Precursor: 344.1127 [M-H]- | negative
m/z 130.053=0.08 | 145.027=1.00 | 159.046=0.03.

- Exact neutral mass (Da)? 345.1188
- Formula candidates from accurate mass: C13H20ClN5O4 (-1.2 ppm), C9H18F3N7O2S (+1.4 ppm), C16H18F3NO4 (+3.4 ppm); 66 CHNOPSFCl formulas within 10 ppm
- Formula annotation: C16H18F3NO4
- Assigned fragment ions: 145.027 C7H4F3-
- What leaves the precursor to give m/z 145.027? C9H13NO4
- Compound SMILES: CC(CC(=O)N1CCOCC1C(=O)O)c1ccccc1C(F)(F)F
- Name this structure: 4-{3-[2-(trifluoromethyl)phenyl]butanoyl}morpholine-3-carboxylic acid
- Which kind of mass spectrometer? Bruker timsTOF Pro 2
- Which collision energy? 60 eV
- CCS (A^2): 182.8
